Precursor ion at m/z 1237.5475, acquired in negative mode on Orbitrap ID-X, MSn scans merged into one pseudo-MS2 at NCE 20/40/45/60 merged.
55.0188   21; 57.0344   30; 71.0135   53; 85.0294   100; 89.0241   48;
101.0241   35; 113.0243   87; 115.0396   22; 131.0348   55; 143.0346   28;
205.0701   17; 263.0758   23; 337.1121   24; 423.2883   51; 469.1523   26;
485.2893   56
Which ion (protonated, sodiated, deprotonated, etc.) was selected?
[M-H]-
Q: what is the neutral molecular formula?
C57H90O29
Diagnostic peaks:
113.0243 = hexuronic-acid or hexose ring fragment
Assign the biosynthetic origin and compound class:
Terpenoids > Triterpenoids
What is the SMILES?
CC1OC(OC2C(OC(=O)C34CCC(C)(C)CC3C3=CCC5C6(C)CC(O)C(OC7OC(CO)C(O)C(O)C7O)C(CO)(C(=O)O)C6CCC5(C)C3(C)CC4O)OCC(O)C2O)C(O)C(O)C1OC1OCC(O)C(OC2OCC(O)(CO)C2O)C1O
Name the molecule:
Platyconic acid A
Organism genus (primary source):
Platycodon
